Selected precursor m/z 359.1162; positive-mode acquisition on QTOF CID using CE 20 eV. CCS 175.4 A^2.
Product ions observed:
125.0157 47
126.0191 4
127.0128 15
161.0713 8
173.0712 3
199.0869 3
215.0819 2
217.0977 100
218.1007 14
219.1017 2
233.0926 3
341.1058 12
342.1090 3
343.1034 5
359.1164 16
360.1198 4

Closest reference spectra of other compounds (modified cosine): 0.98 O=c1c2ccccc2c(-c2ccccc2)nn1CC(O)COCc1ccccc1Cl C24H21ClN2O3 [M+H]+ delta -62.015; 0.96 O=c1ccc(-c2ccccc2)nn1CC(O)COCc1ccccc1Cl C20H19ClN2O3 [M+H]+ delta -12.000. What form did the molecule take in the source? [M+H]+. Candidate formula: C19H19ClN2O3. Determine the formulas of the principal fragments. 341.1058 C19H18ClN2O2+; 217.0977 C12H13N2O2+; 199.0869 C12H11N2O+; 161.0713 C9H9N2O+; 125.0157 C7H6Cl+. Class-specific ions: 125.0157 = chlorobenzyl. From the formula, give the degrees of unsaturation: 11. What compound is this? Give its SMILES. c1cccc2c(C)nn(CC(O)COCc3ccccc3Cl)c(=O)c12.
